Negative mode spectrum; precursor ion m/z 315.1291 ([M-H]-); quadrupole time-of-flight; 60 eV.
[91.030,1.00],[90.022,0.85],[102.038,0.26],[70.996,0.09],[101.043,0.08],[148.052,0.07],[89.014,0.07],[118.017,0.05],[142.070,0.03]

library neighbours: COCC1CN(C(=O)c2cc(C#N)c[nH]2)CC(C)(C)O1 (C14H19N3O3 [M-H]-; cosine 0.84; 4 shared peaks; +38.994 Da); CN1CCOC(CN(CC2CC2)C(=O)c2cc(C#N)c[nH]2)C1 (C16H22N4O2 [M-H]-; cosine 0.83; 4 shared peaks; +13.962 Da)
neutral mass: 316.1358
formula: C16H20N4OS
fragments: 148.052 C7H6N3O-; 118.017 C6H2N2O-; 91.030 C5H3N2-; 90.022 C5H2N2-; 89.014 C5HN2-
smiles: [nH]1cc(C#N)cc1C(=O)N(C)C(C)c1sc(C(C)C)nc1C
